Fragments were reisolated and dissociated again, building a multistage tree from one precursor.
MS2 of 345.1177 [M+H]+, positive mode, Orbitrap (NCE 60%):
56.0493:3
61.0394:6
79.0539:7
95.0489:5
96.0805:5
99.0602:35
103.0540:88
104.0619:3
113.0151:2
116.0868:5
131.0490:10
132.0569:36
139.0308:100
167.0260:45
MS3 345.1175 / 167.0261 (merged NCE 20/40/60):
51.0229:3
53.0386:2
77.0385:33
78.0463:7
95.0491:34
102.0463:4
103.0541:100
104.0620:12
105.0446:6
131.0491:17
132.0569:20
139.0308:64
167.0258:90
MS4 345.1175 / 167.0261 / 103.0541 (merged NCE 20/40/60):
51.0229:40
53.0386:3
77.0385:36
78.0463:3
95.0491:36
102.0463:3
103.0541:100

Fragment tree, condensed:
C16H20ClF2N2O2+, minus C7H12F2N2O gives C9H8ClO+, minus CHClO gives C8H7+
Molecular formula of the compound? C16H19ClF2N2O2. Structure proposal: O=C(NC1CCC(F)(F)CC1)NC1CCOc2c(Cl)cccc21.
